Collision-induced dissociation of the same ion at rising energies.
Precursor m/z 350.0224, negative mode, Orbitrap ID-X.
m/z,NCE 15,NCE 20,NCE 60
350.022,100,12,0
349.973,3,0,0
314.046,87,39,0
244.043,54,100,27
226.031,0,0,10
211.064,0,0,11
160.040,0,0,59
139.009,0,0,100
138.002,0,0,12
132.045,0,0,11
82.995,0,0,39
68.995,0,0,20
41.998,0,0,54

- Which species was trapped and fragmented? [M+Cl]-
- What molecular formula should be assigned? C14H12F3NO2S
- Annotation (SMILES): O=C(NCC(O)(c1ccccc1)C(F)(F)F)c1ccsc1
